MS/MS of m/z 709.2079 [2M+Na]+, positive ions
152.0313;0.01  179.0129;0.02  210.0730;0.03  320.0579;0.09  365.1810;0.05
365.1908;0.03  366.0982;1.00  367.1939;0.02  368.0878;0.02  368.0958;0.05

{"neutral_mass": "343.1090", "formula": "C15H21NO6S", "precursor_ion": "C30H42N2NaO12S2+", "fragments": "366.0982 C15H21NNaO6S+", "rdbe": "6", "groups": "ester, sulfonamide, benzene ring", "smiles": "CCOC(=O)C(C(=O)OCC)N(C)S(=O)(=O)c1ccc(C)cc1", "name": "1,3-diethyl 2-(N-methyl-4-methylbenzenesulfonamido)propanedioate", "instrument": "Bruker timsTOF Pro 2", "collision_energy": "40 eV", "ccs": "256.2"}
